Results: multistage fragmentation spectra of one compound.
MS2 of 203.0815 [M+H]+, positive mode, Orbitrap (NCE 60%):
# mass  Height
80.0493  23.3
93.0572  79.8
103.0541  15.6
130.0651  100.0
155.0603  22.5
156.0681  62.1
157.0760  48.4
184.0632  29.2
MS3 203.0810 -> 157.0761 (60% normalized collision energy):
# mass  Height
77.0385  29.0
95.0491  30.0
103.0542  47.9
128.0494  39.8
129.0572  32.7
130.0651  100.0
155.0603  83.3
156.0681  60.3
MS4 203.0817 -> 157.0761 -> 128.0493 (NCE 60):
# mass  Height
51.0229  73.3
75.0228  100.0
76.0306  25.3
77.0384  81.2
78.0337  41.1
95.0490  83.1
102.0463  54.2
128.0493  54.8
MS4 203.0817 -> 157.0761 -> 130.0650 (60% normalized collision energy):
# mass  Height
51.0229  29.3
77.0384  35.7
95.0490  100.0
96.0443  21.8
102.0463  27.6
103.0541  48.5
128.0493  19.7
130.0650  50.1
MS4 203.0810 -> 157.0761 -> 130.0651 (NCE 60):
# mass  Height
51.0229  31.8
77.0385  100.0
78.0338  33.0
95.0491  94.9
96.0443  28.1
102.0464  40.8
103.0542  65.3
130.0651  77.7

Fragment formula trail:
C11H11N2O2+ -(CH2O2)-> C10H9N2+ -(CH3N)-> C9H6N+
C11H11N2O2+ -(CH2O2)-> C10H9N2+ -(CHN)-> C9H8N+
C11H11N2O2+ -(CH2O2)-> C10H9N2+ -(CHN)-> C9H8N+
1. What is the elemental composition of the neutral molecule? C11H10N2O2
2. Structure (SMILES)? O=C(O)c1cccn1Cc1ccncc1
